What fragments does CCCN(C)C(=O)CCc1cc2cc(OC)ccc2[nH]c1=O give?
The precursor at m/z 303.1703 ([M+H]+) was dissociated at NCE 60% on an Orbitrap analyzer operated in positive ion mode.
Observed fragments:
mz_values = [74.096, 141.057, 160.076, 169.052, 184.076, 187.063, 188.071, 202.086, 230.081]
intensity_values = [7, 2, 13, 9, 24, 2, 75, 100, 5]
